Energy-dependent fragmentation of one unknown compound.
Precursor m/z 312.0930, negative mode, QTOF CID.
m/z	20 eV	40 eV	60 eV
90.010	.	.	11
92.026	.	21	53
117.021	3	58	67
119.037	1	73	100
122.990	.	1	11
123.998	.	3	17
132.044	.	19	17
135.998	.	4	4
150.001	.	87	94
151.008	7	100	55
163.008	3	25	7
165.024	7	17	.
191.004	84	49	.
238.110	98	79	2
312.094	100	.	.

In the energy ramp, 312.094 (C15H14N5OS-) starts as the base peak and 119.037 (C5H3N4-) ends as it.
Precursor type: [M-H]-
Major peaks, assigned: 191.004 C7H3N4OS-; 165.024 C6H5N4S-; 163.008 C6H3N4S-; 151.008 C5H3N4S-; 132.044 C8H6NO-; 119.037 C5H3N4-; 117.021 C5HN4-
Best-fit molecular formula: C15H15N5OS
Enter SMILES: Cc1cc(C)cc(NC(=O)CSc2ncnc3nc[nH]c23)c1
